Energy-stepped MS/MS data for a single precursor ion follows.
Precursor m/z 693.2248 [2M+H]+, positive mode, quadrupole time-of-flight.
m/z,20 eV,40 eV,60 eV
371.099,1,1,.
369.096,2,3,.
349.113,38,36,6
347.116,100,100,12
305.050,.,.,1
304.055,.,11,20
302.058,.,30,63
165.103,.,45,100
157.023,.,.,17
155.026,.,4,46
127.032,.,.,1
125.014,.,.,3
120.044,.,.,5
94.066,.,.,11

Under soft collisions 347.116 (C18H20ClN2O3+) leads; under hard collisions 165.103 (C9H13N2O+) leads.
formula: C18H19ClN2O3
smiles: c1c(NC(=O)Cc2cc(Cl)ccc2OC)cccc1C(=O)NCC
